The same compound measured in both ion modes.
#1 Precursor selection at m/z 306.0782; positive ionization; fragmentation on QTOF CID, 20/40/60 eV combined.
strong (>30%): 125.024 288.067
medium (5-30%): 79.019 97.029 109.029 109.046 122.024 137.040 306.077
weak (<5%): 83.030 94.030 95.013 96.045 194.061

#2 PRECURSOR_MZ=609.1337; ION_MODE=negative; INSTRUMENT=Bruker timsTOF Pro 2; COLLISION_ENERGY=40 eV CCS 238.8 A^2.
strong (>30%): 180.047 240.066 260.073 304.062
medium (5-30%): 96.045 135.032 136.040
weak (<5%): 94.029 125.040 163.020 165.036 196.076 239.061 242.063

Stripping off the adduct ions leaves 305.0709 from 306.0782 as [M+H]+, 305.0705 from 609.1337 as [2M-H]-.
formula	C15H12FNO5
fragments	from the [M+H]+ precursor, 288.067 C15H11FNO4+, 194.061 C10H9FNO2+, 137.040 C8H6FO+, 122.024 C6H4NO2+, 109.046 C7H6F+
smiles	O=C(O)c1ccc(CNC(=O)C2Cc3cccc(F)c3O2)o1
